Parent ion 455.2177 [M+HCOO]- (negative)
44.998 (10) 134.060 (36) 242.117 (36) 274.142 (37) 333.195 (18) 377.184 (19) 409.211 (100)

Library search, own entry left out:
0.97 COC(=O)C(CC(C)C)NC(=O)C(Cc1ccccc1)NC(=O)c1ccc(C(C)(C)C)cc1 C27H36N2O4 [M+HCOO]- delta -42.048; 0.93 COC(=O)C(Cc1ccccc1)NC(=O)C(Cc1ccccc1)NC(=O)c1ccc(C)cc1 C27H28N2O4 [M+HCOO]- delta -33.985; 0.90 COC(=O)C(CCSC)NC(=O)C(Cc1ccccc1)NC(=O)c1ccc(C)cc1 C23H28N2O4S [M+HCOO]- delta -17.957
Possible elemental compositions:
C18H39N2O2PS2 (+1.1 ppm), C17H27FN8O3 (+1.2 ppm), C24H30N2O4 (-2.6 ppm); 41 CHNOPSFCl formulas within 5 ppm
What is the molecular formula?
C24H30N2O4
From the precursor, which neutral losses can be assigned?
CH2O2 (formic acid from the adduct) to 409.211
Molecular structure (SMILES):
COC(=O)C(CC(C)C)NC(=O)C(Cc1ccccc1)NC(=O)c1ccc(C)cc1
MS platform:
Orbitrap ID-X
Collision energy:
20% (normalized)
